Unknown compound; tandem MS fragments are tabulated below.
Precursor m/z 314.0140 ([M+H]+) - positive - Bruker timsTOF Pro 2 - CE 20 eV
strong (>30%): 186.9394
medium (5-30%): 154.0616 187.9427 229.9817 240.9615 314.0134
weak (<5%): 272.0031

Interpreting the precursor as [M+H]+ gives M = 314.0140 - 1.0073, i.e. 313.0067 Da.
Allowing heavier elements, C11H12BrN3O3 fits at +1.7 ppm (RDBE 7).
Fragments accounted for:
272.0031 C9H11BrN3O2+, loss of C2H2O
229.9817 C8H9BrNO2+, loss of C3H4N2O
186.9394 C6H4BrO2+, loss of C5H9N3O
154.0616 C6H8N3O2+, loss of C5H5BrO
Everything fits Cc1nc(CN(C)C(=O)c2oc(Br)cc2C)no1, a C11H12BrN3O3 molecule.
